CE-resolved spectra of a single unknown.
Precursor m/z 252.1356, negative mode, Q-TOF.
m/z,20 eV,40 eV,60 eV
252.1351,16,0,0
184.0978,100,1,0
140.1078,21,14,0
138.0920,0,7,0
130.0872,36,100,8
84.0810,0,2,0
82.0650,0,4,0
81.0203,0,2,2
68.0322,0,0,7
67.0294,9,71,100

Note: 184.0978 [C9H14NO3-] is the top peak at low CE, replaced by 67.0294 [C3H3N2-] once the energy is high.
Q: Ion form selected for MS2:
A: [M-H]-
Q: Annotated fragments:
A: 184.0978 C9H14NO3-, 140.1078 C8H14NO-, 130.0872 C6H12NO2-, 67.0294 C3H3N2-
Q: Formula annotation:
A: C12H19N3O3
Q: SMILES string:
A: CCC(C)C(NC(=O)CCn1ccnc1)C(=O)O
